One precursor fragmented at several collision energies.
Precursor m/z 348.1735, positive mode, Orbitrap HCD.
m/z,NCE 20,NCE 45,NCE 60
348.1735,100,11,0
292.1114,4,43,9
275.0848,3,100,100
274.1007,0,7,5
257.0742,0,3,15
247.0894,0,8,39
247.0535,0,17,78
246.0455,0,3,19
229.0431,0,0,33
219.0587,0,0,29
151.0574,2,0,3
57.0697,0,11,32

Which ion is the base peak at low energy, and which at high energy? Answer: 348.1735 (C18H26N3O2S+) and 275.0848 (C14H15N2O2S+), respectively.
How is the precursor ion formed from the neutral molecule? [M+H]+
Major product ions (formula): 292.1114 C14H18N3O2S+; 275.0848 C14H15N2O2S+; 257.0742 C14H13N2OS+; 247.0894 C13H15N2OS+; 247.0535 C12H11N2O2S+; 246.0455 C12H10N2O2S+; 229.0431 C12H9N2OS+; 219.0587 C11H11N2OS+
Formula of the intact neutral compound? C18H25N3O2S
Annotated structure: CCOc1ccc2nc(N3CCC(C(=O)NC(C)(C)C)C3)sc2c1
